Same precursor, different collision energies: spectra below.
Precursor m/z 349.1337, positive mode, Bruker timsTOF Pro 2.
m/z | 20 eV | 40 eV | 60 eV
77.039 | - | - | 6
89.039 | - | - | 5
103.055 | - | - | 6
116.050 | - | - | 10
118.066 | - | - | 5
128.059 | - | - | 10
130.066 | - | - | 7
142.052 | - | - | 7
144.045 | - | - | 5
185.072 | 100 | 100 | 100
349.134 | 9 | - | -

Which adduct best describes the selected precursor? [M+H]+. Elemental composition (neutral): C16H20N4O3S. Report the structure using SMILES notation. N1(C(=O)c2cnn(C)c2-c2ccccc2)CCN(S(C)(=O)=O)CC1.
